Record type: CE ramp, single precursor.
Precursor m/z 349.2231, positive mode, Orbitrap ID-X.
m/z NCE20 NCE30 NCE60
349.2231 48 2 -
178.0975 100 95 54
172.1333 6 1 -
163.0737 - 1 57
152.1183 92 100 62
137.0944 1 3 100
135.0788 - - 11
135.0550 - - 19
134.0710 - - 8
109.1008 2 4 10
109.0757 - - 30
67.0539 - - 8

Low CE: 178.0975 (C9H12N3O+) most intense. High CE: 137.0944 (C7H11N3+) most intense.
- Anyone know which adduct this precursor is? [M+H]+
- Major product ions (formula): 178.0975 C9H12N3O+, 163.0737 C8H9N3O+, 152.1183 C8H14N3+, 137.0944 C7H11N3+, 135.0788 C7H9N3+, 135.0550 C7H7N2O+, 109.0757 C6H9N2+
- Based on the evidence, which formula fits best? C18H28N4O3
- Write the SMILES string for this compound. Cc1ccc(NC(=O)NC(C)C2CC(C(=O)O)C2(C)C)c(N(C)C)n1
